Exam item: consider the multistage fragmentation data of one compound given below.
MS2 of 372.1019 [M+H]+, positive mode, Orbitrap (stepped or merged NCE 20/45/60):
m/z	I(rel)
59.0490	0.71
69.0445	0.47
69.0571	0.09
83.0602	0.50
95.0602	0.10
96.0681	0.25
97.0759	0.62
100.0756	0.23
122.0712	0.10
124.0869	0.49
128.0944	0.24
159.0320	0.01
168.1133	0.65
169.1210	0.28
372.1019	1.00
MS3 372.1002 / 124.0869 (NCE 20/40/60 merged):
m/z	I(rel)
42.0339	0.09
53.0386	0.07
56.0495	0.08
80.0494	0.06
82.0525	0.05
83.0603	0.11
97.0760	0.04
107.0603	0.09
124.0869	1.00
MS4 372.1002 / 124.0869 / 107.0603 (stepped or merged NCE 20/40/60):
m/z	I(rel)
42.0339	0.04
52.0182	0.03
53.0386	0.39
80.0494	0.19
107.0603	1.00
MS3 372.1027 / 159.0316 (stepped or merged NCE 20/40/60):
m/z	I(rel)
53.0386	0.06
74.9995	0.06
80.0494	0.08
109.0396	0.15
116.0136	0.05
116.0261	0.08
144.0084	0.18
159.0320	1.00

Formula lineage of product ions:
C15H19FN3O5S+, minus C9H9FO5S gives C6H10N3+, minus H3N gives C6H7N2+
{"formula": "C15H18FN3O5S", "smiles": "OC(=O)c1ccc(S(=O)(=O)Nc2c(C)nn(CCOC)c2C)cc1F"}
